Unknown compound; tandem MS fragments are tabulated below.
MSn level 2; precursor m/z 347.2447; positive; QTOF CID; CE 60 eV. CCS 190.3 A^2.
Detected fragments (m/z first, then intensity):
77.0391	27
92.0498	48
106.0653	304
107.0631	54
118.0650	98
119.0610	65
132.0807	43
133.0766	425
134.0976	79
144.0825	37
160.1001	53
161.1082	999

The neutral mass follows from [M+H]+ as 347.2447 - 1.0073 = 346.2374 Da.
Accurate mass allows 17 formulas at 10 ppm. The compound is C19H30N4O2 (+1.6 ppm, 7 rings plus double bonds).
Top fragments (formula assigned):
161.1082 C10H13N2+, loss of C9H18N2O2
160.1001 C10H12N2+, loss of C9H19N2O2
134.0976 C9H12N+, loss of C10H19N3O2
133.0766 C8H9N2+, loss of C11H22N2O2
119.0610 C7H7N2+, loss of C12H24N2O2
118.0650 C8H8N+, loss of C11H23N3O2
106.0653 C7H8N+, loss of C12H23N3O2
Conclusion: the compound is C1(O)(CC(=O)N(C)C)CCCN(Cc2ccc(N3CCCC3)nc2)C1, formula C19H30N4O2.
